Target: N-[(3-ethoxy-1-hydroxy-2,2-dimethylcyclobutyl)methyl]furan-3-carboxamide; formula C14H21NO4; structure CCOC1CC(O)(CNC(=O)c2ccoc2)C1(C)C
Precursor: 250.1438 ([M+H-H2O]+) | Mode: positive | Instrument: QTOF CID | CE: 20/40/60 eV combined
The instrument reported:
77.039 12 C6H5+
91.055 10 C7H7+
93.070 13 C7H9+
95.014 100 C5H3O2+
110.097 11 C7H12N+
111.081 17 C7H11O+
204.102 15 C12H14NO2+
